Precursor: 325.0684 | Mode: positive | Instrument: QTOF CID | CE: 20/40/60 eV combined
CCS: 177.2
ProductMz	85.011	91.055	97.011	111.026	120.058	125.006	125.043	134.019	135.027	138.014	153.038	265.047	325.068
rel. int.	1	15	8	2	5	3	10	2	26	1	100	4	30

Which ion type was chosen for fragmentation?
[M+H]+
exact_mass_neutral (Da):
324.0602
Precursor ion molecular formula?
C14H17N2O3S2+
For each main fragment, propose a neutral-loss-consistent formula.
265.047 C12H13N2OS2+; 153.038 C8H9OS+; 135.027 C8H7S+; 125.043 C7H9S+
Which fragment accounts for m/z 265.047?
C12H13N2OS2+
Neutral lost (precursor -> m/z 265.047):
C2H4O2
Suggest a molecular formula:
C14H16N2O3S2
From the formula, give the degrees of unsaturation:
8
Anyone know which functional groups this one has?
ester; amide; methoxy; thiophene; thiazole
2D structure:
c1sc(NC(=O)c2sccc2C(C)C)nc1CC(=O)OC
